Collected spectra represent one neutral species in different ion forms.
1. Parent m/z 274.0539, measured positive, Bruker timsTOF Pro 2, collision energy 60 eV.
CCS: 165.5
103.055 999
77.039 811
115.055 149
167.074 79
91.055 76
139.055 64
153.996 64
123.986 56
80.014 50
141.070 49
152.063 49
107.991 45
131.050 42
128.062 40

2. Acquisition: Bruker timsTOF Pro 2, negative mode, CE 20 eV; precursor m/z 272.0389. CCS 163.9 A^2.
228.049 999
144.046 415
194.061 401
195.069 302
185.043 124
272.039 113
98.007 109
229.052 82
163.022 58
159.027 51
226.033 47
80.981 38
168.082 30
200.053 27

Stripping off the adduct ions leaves 273.0466 from 274.0539 as [M+H]+; 273.0462 from 272.0389 as [M-H]-.
MolecularFormula: C14H11NO3S
Label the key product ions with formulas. from the [M-H]- precursor, 228.049 C13H10NOS-, 226.033 C13H8NOS-, 144.046 C9H6NO-, 98.007 C4H4NS-, 80.981 C4HS-
Write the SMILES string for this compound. O=C(O)c1csc(NC(=O)C2Cc3ccccc32)c1
